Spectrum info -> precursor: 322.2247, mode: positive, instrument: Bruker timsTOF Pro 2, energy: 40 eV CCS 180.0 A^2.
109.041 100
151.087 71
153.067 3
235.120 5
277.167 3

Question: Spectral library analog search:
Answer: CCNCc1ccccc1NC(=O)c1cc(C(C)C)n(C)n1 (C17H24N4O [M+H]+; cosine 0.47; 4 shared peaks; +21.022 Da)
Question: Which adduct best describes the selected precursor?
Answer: [M+H]+
Question: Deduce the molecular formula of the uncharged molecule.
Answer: C16H27N5O2
Question: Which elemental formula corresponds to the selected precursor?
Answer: C16H28N5O2+
Question: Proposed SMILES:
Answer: Cc1c(C(=O)N2CCCC(NC(=O)N(C)C)C2)cnn1C(C)C
Question: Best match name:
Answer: 3,3-dimethyl-1-{1-[5-methyl-1-(propan-2-yl)-1H-pyrazole-4-carbonyl]piperidin-3-yl}urea
